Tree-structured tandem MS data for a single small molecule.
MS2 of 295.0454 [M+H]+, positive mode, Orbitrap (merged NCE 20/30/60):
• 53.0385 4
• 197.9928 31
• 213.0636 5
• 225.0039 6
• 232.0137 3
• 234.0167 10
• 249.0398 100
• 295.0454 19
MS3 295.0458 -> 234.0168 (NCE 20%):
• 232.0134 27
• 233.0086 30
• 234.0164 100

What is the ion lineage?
C11H11ClF3N2O2+ -(C2H5O2)-> C9H6ClF3N2+
{"formula": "C11H10ClF3N2O2", "smiles": "O=C(O)C1CCCN1c1ncc(C(F)(F)F)cc1Cl"}
